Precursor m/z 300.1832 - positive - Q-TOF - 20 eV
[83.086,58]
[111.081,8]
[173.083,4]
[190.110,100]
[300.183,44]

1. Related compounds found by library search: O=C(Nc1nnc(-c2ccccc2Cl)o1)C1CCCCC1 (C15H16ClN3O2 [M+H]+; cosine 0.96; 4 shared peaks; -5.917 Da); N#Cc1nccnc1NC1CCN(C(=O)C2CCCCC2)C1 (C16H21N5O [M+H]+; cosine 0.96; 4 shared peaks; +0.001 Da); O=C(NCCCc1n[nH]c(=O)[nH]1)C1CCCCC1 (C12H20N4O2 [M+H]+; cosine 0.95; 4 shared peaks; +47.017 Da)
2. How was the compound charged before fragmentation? [M+H]+
3. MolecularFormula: C16H21N5O
4. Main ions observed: 190.110 C9H12N5+, 111.081 C7H11O+, 83.086 C6H11+
5. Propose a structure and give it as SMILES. N#Cc1cnc(NC2CCN(C(=O)C3CCCCC3)C2)cn1
6. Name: 5-[(1-cyclohexanecarbonylpyrrolidin-3-yl)amino]pyrazine-2-carbonitrile
